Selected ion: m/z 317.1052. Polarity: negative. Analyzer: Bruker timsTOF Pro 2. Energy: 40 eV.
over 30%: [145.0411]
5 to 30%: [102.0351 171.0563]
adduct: [M-H]-
neutral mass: 318.1117
candidate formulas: C18H14N4O2 (+2.5 ppm), C10H18F4N4OS (-4.0 ppm), C14H20ClFN2O3 (-6.8 ppm), C15H24ClO3P (-8.4 ppm); 59 CHNOPSFCl formulas within 10 ppm
formula: C18H14N4O2
smiles: [nH]1c(C)cc2cc(NC(=O)c3n[nH]c(=O)c4ccccc34)ccc12
